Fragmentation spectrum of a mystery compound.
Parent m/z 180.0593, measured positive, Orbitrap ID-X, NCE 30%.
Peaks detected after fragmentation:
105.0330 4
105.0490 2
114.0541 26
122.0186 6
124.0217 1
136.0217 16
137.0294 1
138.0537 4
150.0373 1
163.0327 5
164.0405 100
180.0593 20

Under [M+H]+, neutral M equals 180.0593 - 1.0073 = 179.0520 Da.
Accurate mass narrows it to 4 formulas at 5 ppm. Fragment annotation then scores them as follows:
C8H9N3S +1.7 ppm, 78%
C7H11ClFNO +3.9 ppm, 60%
C5H10FN3OS -4.7 ppm, 3%
C6H11FNO2P +4.9 ppm, 0%
Consensus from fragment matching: C8H9N3S (+1.7 ppm error, RDBE 6).
Formulas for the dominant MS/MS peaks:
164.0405 C8H8N2S+, loss of H2N
163.0327 C8H7N2S+, loss of ammonia (H3N)
Product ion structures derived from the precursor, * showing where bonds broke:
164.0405 *N=c1sc2ccccc2n1C
163.0327 *N=c1sc2ccccc2n1C
Name: Besthorn's hydrazone; Formula: C8H9N3S; SMILES: Cn1c(=NN)sc2ccccc21
